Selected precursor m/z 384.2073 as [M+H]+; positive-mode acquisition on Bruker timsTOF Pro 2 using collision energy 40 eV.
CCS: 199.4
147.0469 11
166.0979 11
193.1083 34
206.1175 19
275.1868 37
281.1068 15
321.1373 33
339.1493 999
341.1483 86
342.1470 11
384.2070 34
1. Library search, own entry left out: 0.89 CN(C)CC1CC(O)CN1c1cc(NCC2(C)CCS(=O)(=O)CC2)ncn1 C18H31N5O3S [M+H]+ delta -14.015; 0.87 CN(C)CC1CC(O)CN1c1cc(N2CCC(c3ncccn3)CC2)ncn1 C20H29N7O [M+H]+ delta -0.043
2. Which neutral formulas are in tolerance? C17H29N5O3S (+2.4 ppm), C16H31ClFN3O4 (+3.4 ppm), C16H32Cl2FN5 (-4.8 ppm), C12H27F2N9OS (-7.1 ppm); 51 CHNOPSFCl formulas within 10 ppm
3. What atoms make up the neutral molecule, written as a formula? C17H29N5O3S
4. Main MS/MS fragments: 339.1493 C15H23N4O3S+; 275.1868 C15H23N4O+; 193.1083 C9H13N4O+
5. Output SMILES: CN(C)CC1CC(O)CN1c1cc(NCC2CCS(=O)(=O)CC2)ncn1
